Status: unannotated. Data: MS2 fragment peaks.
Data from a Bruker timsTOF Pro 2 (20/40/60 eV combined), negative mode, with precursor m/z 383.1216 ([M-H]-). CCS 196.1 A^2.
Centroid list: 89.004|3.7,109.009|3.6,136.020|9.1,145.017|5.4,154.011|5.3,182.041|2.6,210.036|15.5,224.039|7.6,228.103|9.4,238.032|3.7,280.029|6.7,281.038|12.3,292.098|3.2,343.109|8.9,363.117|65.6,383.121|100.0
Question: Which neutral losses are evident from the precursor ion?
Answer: FH (hydrogen fluoride) to 363.117
Question: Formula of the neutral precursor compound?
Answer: C21H18F2N2O3
Question: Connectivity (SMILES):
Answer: O=C(Nc1cc(F)ccc1F)c1ccc2c(c1)C(=O)N(C1CCCCC1)C2=O
